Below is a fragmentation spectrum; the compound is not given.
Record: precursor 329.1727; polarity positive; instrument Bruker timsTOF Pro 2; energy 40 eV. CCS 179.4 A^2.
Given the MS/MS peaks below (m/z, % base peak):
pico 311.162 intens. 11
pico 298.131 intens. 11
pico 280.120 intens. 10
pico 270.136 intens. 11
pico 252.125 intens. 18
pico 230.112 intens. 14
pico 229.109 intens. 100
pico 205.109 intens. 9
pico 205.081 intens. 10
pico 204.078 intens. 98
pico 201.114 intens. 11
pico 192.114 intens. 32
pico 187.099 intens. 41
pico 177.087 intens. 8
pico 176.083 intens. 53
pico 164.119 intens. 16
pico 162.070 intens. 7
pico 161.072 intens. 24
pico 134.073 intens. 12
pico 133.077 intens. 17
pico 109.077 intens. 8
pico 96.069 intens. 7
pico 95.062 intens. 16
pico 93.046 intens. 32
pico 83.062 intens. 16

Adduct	[M+H]+
Formula	C16H20N6O2
Smiles	Cc1ccnc(C(=O)NC2CCC(=O)N(C)C2c2nccn2C)n1
